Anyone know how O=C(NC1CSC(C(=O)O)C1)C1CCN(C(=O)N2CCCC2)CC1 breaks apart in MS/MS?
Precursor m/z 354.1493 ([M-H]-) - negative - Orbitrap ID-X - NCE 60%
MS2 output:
strong (>30%): 41.9981 58.9955
medium (5-30%): 74.0063
